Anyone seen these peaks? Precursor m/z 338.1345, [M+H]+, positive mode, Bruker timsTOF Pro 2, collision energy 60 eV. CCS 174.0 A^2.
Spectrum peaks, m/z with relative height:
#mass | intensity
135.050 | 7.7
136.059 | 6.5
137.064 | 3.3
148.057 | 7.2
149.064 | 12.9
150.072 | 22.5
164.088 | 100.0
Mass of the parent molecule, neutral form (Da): 337.1260
Q: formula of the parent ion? C16H21FN3O2S+
Peak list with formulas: 164.088 C10H11FN+; 150.072 C9H9FN+; 148.057 C9H7FN+
m/z 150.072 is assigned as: C9H9FN+
Determine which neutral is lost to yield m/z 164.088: C6H10N2O2S
Which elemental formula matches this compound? C16H20FN3O2S
DBE: 8
What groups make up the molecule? aniline nitrogen; sulfonamide; benzene ring; imidazole; aryl fluoride
Tentative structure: Cc1ccc(F)c2c1N(S(=O)(=O)c1cn(C(C)C)cn1)CCC2
What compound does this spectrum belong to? 5-fluoro-8-methyl-1-{[1-(propan-2-yl)-1H-imidazol-4-yl]sulfonyl}-1,2,3,4-tetrahydroquinoline
